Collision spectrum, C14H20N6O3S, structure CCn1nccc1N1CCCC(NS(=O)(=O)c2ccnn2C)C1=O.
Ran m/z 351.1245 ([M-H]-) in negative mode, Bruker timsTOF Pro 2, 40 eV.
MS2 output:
Large: 81.0453 [C4H5N2-]; 145.0076 [C4H5N2O2S-]; 160.0185 [C4H6N3O2S-]
Medium: 82.0407 [C3H4N3-]; 323.1294 [C13H19N6O2S-]; 351.1236 [C14H19N6O3S-]
Small: 77.9652 [NO2S-]; 110.0724 [C5H8N3-]; 149.0836 [C7H9N4-]; 177.1154 [C9H13N4-]
